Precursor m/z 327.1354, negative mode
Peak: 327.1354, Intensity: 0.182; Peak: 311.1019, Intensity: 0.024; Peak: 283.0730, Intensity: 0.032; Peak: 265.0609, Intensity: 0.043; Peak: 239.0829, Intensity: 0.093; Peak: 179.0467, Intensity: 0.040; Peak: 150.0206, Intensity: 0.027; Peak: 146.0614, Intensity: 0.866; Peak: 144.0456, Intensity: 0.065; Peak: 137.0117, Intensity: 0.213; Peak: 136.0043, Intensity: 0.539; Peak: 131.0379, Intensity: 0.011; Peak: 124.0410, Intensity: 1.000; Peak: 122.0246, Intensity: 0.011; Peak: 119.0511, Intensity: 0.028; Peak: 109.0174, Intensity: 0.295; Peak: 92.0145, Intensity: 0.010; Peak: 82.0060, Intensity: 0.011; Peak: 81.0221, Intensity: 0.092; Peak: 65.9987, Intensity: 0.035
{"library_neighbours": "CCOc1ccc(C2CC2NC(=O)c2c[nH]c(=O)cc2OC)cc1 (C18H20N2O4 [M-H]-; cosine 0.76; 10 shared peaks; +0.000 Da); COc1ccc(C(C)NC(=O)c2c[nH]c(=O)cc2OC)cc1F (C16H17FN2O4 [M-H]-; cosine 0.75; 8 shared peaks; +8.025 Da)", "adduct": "[M-H]-", "candidate_formulas": "C18H20N2O4 (+1.1 ppm), C13H26F2N2OS2 (-8.5 ppm), C15H30Cl2OS (+9.9 ppm), C13H18F2N6O2 (-9.9 ppm); 52 CHNOPSFCl formulas within 10 ppm", "formula": "C18H20N2O4", "smiles": "CCOc1ccc2c(c1)CCN(C(=O)c1c[nH]c(=O)cc1OC)C2", "instrument": "Bruker timsTOF Pro 2", "collision_energy": "40 eV", "ccs": "190.4"}
